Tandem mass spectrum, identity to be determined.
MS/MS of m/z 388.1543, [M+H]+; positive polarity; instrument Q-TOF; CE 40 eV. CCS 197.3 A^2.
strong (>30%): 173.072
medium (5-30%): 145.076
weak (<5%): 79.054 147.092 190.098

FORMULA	C19H22ClN5O2
SMILES	Cc1nc2ccc(C(=O)NC3CC(Cn4cc(Cl)cn4)CC3O)cc2n1C
